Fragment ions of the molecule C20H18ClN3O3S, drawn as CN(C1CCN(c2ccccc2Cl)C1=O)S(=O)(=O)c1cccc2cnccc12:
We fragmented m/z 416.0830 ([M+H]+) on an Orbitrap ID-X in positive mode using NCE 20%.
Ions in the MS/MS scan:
**above 30% of base peak** 416.0824 [C20H19ClN3O3S+]
**5-30%** 194.0267 [C9H8NO2S+]	223.0630 [C11H12ClN2O+]	249.0691 [C12H13N2O2S+]
**below 5%** 130.0648 [C9H8N+]	140.0258 [C7H7ClN+]	146.0597 [C9H8NO+]	287.0249 [C11H12ClN2O3S+]
